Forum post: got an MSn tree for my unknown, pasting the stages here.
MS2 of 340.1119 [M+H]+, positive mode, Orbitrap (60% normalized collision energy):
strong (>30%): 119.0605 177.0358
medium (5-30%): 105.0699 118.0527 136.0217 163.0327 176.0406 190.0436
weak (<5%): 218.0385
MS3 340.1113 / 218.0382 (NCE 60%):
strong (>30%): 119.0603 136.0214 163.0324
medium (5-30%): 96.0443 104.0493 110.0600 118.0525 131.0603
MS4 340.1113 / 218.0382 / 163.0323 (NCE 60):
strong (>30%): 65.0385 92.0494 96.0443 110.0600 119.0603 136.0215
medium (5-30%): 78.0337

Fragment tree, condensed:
C18H18N3O2S+, minus C8H10O gives C10H8N3OS+, minus C2HNO gives C8H7N2S+
Q: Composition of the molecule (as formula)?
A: C18H17N3O2S
Q: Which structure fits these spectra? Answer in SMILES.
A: Cc1ccc(OCC(=O)Nc2ncc(-c3ccccn3)s2)c(C)c1
